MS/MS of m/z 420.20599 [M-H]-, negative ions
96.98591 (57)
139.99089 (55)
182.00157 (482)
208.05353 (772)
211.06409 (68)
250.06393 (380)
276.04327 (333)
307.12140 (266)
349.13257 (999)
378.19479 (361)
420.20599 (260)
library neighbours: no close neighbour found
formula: C20H31N5O3S
fragments: 349.13257 C16H21N4O3S-
name: N-BUTYL-1-[4-ACETAMIDO-5-(PYRROLIDINE-1-CARBONYL)-1,3-THIAZOL-2-YL]PIPERIDINE-4-CARBOXAMIDE
smiles: C1CCN(C(=O)c2sc(N3CCC(C(=O)NCCCC)CC3)nc2NC(C)=O)C1
instrument: Orbitrap ID-X
collision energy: NCE 30%
